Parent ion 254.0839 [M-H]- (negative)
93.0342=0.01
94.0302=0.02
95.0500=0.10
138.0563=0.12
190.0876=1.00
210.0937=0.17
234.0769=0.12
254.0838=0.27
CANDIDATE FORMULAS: C12H14FNO4 (+1.9 ppm), C13H10FN5 (-3.3 ppm), C10H19F2NS2 (-6.0 ppm), C10H11F2N5O (-7.8 ppm); 18 CHNOPSFCl formulas within 10 ppm
FORMULA: C12H14FNO4
RDBE: 6
SMILES: Cc1cc(C)c(C(=O)N2CCC(F)(C(=O)O)C2)o1
INSTRUMENT: Bruker timsTOF Pro 2
COLLISION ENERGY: stepped 20/40/60 eV
